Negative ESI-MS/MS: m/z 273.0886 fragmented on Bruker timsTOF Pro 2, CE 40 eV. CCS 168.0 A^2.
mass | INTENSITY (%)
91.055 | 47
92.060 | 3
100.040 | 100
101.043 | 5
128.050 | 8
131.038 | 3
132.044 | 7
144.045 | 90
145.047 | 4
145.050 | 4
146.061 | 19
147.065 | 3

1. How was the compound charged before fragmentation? [M-H]-
2. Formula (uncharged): C14H14N2O4
3. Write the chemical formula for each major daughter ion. 146.061 C9H8NO-; 144.045 C9H6NO-; 128.050 C9H6N-; 100.040 C4H6NO2-; 91.055 C7H7-
4. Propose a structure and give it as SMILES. O=C(CN1Cc2ccccc2C1=O)NC1(C(=O)O)CC1
